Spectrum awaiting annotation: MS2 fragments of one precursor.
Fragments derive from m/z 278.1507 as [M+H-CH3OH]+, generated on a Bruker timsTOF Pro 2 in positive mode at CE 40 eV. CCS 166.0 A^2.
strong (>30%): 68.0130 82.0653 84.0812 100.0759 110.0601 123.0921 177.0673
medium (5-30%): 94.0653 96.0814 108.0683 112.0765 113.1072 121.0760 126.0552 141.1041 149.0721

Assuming [M+H-CH3OH]+, subtracting the adduct gives 278.1507 + 31.0189 = 309.1696 Da for the neutral.
10 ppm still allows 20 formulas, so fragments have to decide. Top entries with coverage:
C12H24FN3O5 -1.2 ppm, 98%
C15H23N3O4 +2.5 ppm, 100%
C9H24N7O3P +5.9 ppm, 96%
Result: C15H23N3O4 explains the most MS/MS signal at +2.5 ppm, RDBE 6.
Can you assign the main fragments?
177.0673 C9H9N2O2+, loss of C5H11NO
123.0921 C7H11N2+, loss of C7H9NO3
110.0601 C6H8NO+, loss of C8H12N2O2
100.0759 C5H10NO+, loss of C9H10N2O2
84.0812 C5H10N+, loss of C9H10N2O3
82.0653 C5H8N+, loss of C9H12N2O3
68.0130 C3H2NO+, loss of C11H18N2O2
Which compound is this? 2-(methoxymethyl)-N-methyl-1-[3-(propan-2-yl)-1,2-oxazole-5-carbonyl]pyrrolidine-2-carboxamide, C15H23N3O4, SMILES CNC(=O)C1(COC)CCCN1C(=O)c1cc(C(C)C)no1.
